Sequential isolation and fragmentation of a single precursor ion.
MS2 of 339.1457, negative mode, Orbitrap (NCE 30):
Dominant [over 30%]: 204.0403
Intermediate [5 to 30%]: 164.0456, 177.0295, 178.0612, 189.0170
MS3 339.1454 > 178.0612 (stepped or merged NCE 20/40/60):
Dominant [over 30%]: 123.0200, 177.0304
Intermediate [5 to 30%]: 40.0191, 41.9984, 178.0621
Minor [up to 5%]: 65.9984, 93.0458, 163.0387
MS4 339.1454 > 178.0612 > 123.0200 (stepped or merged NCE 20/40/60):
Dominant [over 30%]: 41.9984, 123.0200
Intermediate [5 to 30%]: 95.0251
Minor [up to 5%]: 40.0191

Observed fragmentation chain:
C18H19N4O3- -(C10H11NO)-> C8H8N3O2- -(C3H5N)-> C5H3N2O2-
Q: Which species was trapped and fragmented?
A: [M-H]-
Q: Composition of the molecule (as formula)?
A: C18H20N4O3
Q: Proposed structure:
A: N(C(=O)Cn1c(C)nc2onc(C)c2c1=O)c1c(C)cc(C)cc1C
Q: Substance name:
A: 2-{3,6-DIMETHYL-4-OXO-4H,5H-[1,2]OXAZOLO[5,4-D]PYRIMIDIN-5-YL}-N-(2,4,6-TRIMETHYLPHENYL)ACETAMIDE
